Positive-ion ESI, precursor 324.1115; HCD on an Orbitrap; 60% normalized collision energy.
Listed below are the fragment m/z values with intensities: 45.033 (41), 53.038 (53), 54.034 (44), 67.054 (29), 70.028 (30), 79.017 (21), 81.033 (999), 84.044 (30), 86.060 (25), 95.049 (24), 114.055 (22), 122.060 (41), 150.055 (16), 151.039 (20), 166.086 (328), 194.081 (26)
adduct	[M+H]+
precursor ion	C15H19ClN3O3+
formula	C15H18ClN3O3
smiles	Cc1nn(Cc2ccc(C(=O)N3CCOCC3)o2)c(C)c1Cl
